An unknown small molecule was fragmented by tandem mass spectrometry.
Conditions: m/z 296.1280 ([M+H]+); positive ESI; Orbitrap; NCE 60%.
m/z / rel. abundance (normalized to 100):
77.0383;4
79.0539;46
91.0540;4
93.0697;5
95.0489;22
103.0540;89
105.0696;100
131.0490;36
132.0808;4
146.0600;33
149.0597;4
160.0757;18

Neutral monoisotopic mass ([M+H]+): 296.1280 - 1.0073 = 295.1207 Da
Entry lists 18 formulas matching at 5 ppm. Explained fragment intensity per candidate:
C18H17NO3 -0.4 ppm, 100%
C13H18ClN5O +2.5 ppm, 100%
C12H18N5O2P +3.1 ppm, 100%
C15H18FNO4 -4.3 ppm, 100%
Tie-break: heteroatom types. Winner C18H17NO3 (-0.4 ppm, RDBE 11); runner-up C13H18ClN5O needs more element kinds.
How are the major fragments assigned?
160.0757 C10H10NO+, loss of C8H8O2
146.0600 C9H8NO+, loss of C9H10O2
131.0490 C9H7O+, loss of C9H11NO2
105.0696 C8H9+, loss of C10H9NO3
103.0540 C8H7+, loss of C10H11NO3
95.0489 C6H7O+, loss of C12H11NO2
79.0539 C6H7+, loss of C12H11NO3
Record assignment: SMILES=O=C(O)c1ccc(CCNC(=O)C2Cc3ccccc32)cc1; formula=C18H17NO3
